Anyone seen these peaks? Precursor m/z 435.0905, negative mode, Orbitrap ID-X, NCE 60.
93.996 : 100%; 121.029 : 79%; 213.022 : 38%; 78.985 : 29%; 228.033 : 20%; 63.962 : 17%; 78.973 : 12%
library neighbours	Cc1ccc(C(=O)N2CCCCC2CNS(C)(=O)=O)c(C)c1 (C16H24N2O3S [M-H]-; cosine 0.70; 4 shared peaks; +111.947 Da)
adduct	[M+HCOO]-
candidate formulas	C15H19F5O4S (-0.3 ppm), C15H22N2O6S2 (+0.9 ppm), C17H21Cl2FN2O3 (+2.5 ppm), C22H16FN2O2P (-2.7 ppm); 92 CHNOPSFCl formulas within 5 ppm
formula	C15H22N2O6S2
smiles	CCOC(=O)c1cccc(S(=O)(=O)N2CCCC(NS(C)(=O)=O)C2)c1
